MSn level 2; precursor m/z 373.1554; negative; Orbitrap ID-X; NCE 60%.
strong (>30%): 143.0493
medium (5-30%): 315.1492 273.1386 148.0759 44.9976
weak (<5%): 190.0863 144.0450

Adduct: [M-H]-
Neutral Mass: 374.1630
Candidate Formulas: C23H22N2O3 (-1.0 ppm), C17H23N6O2P (+1.8 ppm), C13H31N2O6PS (-3.7 ppm); 45 CHNOPSFCl formulas within 5 ppm
Formula: C23H22N2O3
Fragments: 315.1492 C21H19N2O-, 273.1386 C19H17N2-, 190.0863 C11H12NO2-, 148.0759 C9H10NO-, 144.0450 C9H6NO-, 143.0493 C10H7O-
Smiles: CC(=O)N1CCCc2ccc(NC(=O)COc3ccc4ccccc4c3)cc21
